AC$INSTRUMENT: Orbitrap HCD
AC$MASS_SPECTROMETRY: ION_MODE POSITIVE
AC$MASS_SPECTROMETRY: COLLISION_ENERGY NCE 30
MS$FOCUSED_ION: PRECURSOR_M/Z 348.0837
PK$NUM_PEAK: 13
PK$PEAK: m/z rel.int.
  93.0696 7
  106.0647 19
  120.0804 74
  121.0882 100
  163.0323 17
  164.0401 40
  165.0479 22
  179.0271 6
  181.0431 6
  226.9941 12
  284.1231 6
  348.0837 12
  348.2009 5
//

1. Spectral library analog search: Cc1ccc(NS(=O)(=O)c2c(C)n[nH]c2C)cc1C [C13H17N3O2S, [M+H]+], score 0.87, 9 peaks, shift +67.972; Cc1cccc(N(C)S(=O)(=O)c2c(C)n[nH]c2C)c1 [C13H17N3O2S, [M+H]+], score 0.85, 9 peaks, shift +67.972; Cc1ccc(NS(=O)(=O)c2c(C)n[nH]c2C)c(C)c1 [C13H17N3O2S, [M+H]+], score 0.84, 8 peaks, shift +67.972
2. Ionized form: [M+H]+
3. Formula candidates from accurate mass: C16H17N3O2S2 (+0.6 ppm), C18H12F3NO3 (-1.5 ppm), C7H14F5N3O7 (+3.6 ppm); 49 CHNOPSFCl formulas within 5 ppm
4. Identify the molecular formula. C16H17N3O2S2
5. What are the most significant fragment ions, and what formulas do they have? 226.9941 C8H7N2O2S2+; 165.0479 C8H9N2S+; 164.0401 C8H8N2S+; 163.0323 C8H7N2S+; 121.0882 C8H11N+; 120.0804 C8H10N+; 106.0647 C7H8N+; 93.0696 C7H9+
6. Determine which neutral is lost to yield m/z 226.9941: C8H11N
7. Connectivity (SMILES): CCc1ccc(NS(=O)(=O)c2cc(-c3ccn[nH]3)sc2C)cc1
8. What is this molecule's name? N-(4-ethylphenyl)-2-methyl-5-(1H-pyrazol-5-yl)thiophene-3-sulfonamide
